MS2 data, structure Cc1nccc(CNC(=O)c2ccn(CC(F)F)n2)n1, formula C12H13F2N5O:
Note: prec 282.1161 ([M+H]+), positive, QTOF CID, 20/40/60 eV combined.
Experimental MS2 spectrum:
Dominant: [264.106 [C12H12F2N5+] 159.038 [C6H5F2N2O+] 282.117 [C12H14F2N5O+] 123.080]
Intermediate: [212.094 [C11H10N5+] 244.100 [C12H11FN5+] 82.053 [C4H6N2+] 139.031 [C6H4FN2O+]]
Minor: [107.061 [C6H7N2+] 95.025 [C4H3N2O+] 196.085 171.079 108.032 81.045 [C4H5N2+] 224.093 [C12H10N5+] 122.072 [C6H8N3+] 195.078]
